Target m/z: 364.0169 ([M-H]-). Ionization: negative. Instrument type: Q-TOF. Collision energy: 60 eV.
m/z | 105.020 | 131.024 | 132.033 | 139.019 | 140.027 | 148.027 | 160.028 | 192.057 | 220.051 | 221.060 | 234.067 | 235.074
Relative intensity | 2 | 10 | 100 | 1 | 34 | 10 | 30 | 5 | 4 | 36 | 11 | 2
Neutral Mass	365.0237
Fragments	140.027 C7H7ClN-, 131.024 C7H3N2O-
Formula	C15H12ClN3O4S
Groups	aniline nitrogen; sulfonamide; benzene ring; aryl chloride
Smiles	Cc1ccc(NS(=O)(=O)c2ccc3[nH]c(=O)c(=O)[nH]c3c2)cc1Cl
